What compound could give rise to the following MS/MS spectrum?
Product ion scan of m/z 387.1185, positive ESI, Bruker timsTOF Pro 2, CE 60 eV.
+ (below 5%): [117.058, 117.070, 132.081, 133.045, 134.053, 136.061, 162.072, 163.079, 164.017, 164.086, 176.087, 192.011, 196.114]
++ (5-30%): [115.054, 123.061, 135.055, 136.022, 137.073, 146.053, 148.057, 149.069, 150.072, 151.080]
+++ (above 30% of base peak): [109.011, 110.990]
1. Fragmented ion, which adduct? [M+H]+
2. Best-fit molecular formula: C20H19FN2O3S
3. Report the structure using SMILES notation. Cc1cc(C2CN(C(=O)Cc3coc(-c4cccs4)n3)CCO2)ccc1F
